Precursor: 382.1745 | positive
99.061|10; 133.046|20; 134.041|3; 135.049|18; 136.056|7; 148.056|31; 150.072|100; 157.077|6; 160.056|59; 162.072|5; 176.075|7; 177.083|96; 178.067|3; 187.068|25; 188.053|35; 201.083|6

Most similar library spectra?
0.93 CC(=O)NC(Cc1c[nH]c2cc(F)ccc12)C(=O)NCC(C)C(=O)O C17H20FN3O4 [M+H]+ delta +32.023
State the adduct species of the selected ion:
[M+H]+
Uncharged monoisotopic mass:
381.1664
Anyone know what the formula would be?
C19H22F3N3O2
Top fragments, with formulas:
188.053 C8H8F2NO2+, 187.068 C8H9F2N2O+, 177.083 C7H11F2N2O+, 160.056 C7H8F2NO+, 150.072 C6H10F2NO+, 148.056 C6H8F2NO+, 135.049 C5H7F2NO+, 133.046 C6H7F2O+
Annotation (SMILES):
CC(=O)NC(Cc1c[nH]c2cc(F)ccc12)C(=O)NC1CCC(F)(F)CC1
Instrument:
Bruker timsTOF Pro 2
CE:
60 eV
CCS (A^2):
186.5
